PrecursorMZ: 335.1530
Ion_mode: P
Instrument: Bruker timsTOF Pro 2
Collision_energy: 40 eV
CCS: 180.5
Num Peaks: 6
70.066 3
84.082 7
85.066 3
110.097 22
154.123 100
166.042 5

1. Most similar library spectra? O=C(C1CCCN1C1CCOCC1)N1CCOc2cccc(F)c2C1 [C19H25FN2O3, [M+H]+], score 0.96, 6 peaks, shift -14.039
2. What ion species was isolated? [M+H]+
3. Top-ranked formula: C18H23ClN2O2
4. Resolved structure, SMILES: O=C(C1CCCN1C1CCOCC1)N1CCc2ccc(Cl)cc21
